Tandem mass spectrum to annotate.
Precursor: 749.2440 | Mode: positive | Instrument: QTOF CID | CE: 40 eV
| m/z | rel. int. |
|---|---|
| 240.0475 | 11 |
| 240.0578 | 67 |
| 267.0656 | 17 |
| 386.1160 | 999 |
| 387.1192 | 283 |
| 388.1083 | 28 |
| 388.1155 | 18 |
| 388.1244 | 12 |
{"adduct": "[2M+Na]+", "formula": "C18H17N7S", "smiles": "n1nnc(CSc2n[nH]c(-c3ccc(CC)cc3)n2)n1-c1ccccc1"}
